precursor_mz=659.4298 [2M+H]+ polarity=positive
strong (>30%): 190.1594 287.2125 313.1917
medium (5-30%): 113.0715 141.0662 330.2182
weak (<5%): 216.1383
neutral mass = 329.2103
formula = C19H27N3O2
fragments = 330.2182 C19H28N3O2+, 313.1917 C19H25N2O2+, 287.2125 C18H27N2O+, 190.1594 C13H20N+, 141.0662 C6H9N2O2+, 113.0715 C5H9N2O+
groups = amide, urea, benzene ring, piperidine, pyrrolidine
smiles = C1CN(C(=O)C2CCCN2C(N)=O)CCC1c1cc(C)cc(C)c1
instrument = Bruker timsTOF Pro 2
collision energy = 40 eV
ccs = 257.7
